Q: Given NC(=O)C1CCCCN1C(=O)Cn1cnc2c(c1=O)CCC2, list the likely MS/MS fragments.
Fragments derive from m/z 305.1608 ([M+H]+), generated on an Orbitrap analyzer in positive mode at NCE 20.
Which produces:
Peak	mass/charge	Abund	annotation
1	55.054	2	C4H7+
2	84.081	7	C5H10N+
3	129.102	7	C6H13N2O+
4	177.066	100	C9H9N2O2+
5	249.096	10
6	288.135	7	C15H18N3O3+
7	305.161	4	C15H21N4O3+
